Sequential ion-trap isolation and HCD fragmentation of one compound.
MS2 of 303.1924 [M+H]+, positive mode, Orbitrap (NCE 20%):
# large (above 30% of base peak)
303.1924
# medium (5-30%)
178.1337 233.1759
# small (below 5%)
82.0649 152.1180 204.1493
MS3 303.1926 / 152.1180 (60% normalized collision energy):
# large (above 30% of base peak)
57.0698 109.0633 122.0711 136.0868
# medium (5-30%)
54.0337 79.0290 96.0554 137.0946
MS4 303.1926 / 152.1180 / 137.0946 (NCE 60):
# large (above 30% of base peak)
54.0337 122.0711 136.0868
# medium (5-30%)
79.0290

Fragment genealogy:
C15H23N6O+, minus C7H9N3O gives C8H14N3+, minus CH3 gives C7H11N3+
Molecular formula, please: C15H22N6O. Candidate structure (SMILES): CC(C)(C)c1ccc(N2CCN(Cc3ncon3)CC2)nn1.
